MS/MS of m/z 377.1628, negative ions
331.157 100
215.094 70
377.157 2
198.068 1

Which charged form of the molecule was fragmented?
[M+HCOO]-
Neutral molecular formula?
C20H20N4O
Note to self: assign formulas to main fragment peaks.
331.157 C20H19N4O-, 215.094 C11H11N4O-
Degrees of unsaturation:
13
Report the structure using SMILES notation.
O=C(NCc1ccc(-n2ccnc2)cc1)NCC1Cc2ccccc21
Instrument:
Bruker timsTOF Pro 2
CE:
20 eV
CCS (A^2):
200.1
